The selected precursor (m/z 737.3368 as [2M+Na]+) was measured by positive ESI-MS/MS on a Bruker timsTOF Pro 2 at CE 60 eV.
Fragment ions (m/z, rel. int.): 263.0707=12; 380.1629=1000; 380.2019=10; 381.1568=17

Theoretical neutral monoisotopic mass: 357.1740. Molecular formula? C21H24FNO3. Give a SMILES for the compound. Cc1cccc(OCC(=O)N2CCC(CO)(Cc3ccc(F)cc3)C2)c1.
